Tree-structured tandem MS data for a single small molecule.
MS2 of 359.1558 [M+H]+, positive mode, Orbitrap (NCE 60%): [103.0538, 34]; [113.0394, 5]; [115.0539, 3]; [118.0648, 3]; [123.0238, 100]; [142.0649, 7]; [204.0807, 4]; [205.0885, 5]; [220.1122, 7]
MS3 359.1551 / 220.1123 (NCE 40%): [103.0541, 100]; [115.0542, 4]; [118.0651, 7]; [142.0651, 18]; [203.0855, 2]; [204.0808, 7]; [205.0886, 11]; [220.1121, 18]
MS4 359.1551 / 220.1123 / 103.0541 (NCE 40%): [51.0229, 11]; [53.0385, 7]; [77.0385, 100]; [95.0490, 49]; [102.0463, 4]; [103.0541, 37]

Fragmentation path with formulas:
C23H20FN2O+, minus C7H6FNO gives C16H14N+, minus C8H7N gives C8H7+
Formula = C23H19FN2O
Smiles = c1[nH]c2ccccc2c1C(CNC(=O)c1ccc(F)cc1)c1ccccc1
